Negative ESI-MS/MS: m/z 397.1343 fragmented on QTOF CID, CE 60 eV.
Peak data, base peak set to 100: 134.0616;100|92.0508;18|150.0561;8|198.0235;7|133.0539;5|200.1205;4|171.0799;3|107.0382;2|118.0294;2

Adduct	[M-H]-
Formula	C20H22N4O3S
Groups	amide; aniline nitrogen; sulfonamide; benzene ring; pyrazole
Smiles	CCCc1ccc(-c2cc(NS(=O)(=O)c3ccc(NC(C)=O)cc3)[nH]n2)cc1
